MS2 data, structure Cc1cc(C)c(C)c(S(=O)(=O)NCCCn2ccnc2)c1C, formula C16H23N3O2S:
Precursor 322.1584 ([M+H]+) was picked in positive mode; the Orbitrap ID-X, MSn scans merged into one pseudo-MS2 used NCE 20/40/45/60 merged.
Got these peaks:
68.037:13[C3H4N2+] 77.038:12[C6H5+] 91.054:23 105.070:26 115.054:10[C9H7+] 117.070:12[C9H9+] 121.065:46 133.101:95[C10H13+] 136.088:40 151.112:78 161.107:10 322.158:100[C16H24N3O2S+]
